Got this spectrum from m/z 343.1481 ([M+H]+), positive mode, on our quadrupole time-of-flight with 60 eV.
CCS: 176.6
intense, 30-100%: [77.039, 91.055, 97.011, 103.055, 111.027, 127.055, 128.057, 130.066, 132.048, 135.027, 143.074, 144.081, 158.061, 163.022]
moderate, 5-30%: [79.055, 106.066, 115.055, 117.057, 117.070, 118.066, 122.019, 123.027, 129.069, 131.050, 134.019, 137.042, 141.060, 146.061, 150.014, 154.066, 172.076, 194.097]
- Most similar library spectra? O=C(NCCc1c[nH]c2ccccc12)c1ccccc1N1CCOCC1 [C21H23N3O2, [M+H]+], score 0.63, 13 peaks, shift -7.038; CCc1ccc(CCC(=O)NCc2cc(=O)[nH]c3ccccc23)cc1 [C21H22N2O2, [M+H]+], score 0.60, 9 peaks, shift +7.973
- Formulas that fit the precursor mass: C19H22N2O2S (+1.8 ppm), C12H25ClFN4O2P (+6.0 ppm), C10H22N4O9 (+6.3 ppm), C16H26N2O2S2 (-8.0 ppm); 65 CHNOPSFCl formulas within 10 ppm
- Molecular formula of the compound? C19H22N2O2S
- Characteristic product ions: 91.055 = benzyl/tropylium; 77.039 = phenyl
- Structure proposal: c1ccc(CN(C)C(C)=O)cc1NC(=O)C1CC1c1ccc(C)s1
